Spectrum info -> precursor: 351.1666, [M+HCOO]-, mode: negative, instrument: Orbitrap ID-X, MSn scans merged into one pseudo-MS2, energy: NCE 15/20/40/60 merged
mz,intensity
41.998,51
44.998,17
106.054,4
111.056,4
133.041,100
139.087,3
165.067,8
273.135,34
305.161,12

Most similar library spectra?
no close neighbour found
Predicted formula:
C15H22N4O3
Enter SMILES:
CNC1(CNC(=O)Nc2cccc(NC(=O)OC)c2)CCC1
